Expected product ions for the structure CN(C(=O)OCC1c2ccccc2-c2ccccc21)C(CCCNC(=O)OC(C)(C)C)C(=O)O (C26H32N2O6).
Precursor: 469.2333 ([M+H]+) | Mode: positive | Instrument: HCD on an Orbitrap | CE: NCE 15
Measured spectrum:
129.1018 (16, C6H13N2O+), 130.0859 (5, C6H12NO2+), 179.0854 (13, C14H11+), 191.1022 (2, C7H15N2O4+), 369.1802 (100, C21H25N2O4+)
